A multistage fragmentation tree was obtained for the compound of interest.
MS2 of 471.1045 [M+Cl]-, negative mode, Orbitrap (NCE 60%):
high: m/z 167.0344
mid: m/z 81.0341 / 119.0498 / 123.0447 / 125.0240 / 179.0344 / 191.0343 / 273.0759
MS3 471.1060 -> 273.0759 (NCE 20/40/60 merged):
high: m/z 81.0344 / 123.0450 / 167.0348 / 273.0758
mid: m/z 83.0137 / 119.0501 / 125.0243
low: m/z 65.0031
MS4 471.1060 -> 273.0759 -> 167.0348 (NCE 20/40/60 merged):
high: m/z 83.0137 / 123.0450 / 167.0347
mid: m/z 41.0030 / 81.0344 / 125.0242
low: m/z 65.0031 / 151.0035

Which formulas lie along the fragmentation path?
C21H24ClO10- -(C6H11ClO5)-> C15H13O5- -(C7H6O)-> C8H7O4-
What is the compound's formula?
C21H24O10
Biosynthetic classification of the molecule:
Shikimates and Phenylpropanoids; Flavonoids; Chalcones
Name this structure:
Trilobatin
Canonical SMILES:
O=C(CCc1ccc(O)cc1)c1c(O)cc(OC2OC(CO)C(O)C(O)C2O)cc1O
